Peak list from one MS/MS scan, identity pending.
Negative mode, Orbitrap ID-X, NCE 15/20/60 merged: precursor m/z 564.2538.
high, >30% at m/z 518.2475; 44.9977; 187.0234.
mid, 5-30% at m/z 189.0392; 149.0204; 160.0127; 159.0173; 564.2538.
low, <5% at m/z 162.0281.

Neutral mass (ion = [M+HCOO]-): 564.2538 - 44.9982 = 519.2556 Da.
Elemental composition C25H32F3N7O2 (-2.6 ppm, RDBE 12), picked from 115 formulas within 5 ppm.
Identify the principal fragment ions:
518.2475 C25H31F3N7O2-, loss of formic acid from the adduct (CH2O2)
189.0392 C6H4F3N4-, loss of C20H29N3O4
187.0234 C6H2F3N4-, loss of C20H31N3O4
162.0281 C5H3F3N3-, loss of C21H30N4O4
160.0127 C5HF3N3-, loss of C21H32N4O4
Product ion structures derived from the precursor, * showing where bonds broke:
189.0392 *C1=Nn2c(nnc2C(F)(F)F)CC1
187.0234 *C1=Nn2c(nnc2C(F)(F)F)CC1
162.0281 *CCc1nnc(C(F)(F)F)n1*
160.0127 *CCc1nnc(C(F)(F)F)n1*
Note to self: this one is CC(=O)N1CCN(CCOc2ccc(C3CCN(C4=Nn5c(nnc5C(F)(F)F)CC4)CC3)cc2)CC1, C25H32F3N7O2.
